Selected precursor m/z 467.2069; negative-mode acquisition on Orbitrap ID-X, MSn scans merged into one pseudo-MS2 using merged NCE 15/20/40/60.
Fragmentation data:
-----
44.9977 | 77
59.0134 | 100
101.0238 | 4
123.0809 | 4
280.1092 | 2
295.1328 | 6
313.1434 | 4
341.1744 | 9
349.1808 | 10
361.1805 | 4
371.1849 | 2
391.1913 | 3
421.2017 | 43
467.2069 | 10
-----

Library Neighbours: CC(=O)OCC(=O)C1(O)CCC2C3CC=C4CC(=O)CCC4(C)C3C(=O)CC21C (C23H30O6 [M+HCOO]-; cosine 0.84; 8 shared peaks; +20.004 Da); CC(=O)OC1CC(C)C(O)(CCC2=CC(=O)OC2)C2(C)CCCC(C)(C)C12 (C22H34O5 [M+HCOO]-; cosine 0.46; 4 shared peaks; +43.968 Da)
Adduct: [M+HCOO]-
Neutral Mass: 422.2105
Formula: C23H31FO6
Precursor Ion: C24H32FO8-
Fragments: 421.2017 C23H30FO6-; 349.1808 C23H25O3-; 341.1744 C21H25O4-; 59.0134 C2H3O2-; 44.9977 CHO2-
Diagnostic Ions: 59.0134 = acetate or sugar cross-ring ion
Rdbe: 8
Class: Pregnane steroids
Smiles: CC(=O)OCC(=O)C1(O)CCC2C3CCC4=CC(=O)CCC4(C)C3(F)C(O)CC21C
Name: Fludrocortisone acetate
